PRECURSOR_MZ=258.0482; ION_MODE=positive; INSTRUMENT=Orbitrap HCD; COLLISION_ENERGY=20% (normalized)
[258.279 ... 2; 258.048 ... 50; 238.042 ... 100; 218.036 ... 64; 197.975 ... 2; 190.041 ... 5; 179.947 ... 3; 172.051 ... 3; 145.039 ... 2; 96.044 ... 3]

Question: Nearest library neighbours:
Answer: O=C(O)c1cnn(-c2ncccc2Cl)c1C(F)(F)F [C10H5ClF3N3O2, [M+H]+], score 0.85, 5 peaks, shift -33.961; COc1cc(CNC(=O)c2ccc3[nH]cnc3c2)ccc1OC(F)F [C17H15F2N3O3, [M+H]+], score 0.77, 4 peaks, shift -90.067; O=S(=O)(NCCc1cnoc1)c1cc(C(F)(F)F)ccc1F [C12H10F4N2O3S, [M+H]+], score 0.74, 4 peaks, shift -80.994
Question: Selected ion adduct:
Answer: [M+H]+
Question: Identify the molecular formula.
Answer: C10H6F3N3O2
Question: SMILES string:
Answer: O=C(O)c1cnn(-c2ccccn2)c1C(F)(F)F
Question: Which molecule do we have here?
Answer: 1-(pyridin-2-yl)-5-(trifluoromethyl)-1H-pyrazole-4-carboxylic acid
